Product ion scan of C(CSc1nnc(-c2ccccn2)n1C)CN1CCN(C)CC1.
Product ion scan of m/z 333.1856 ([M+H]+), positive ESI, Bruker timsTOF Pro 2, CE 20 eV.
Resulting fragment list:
# m/z|norm. int.|assignment
113.108|8.2|C6H13N2+
141.139|100.0|C8H17N2+
233.087|22.0|C11H13N4S+
333.186|84.7|C16H25N6S+
Ion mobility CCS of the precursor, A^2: 178.3
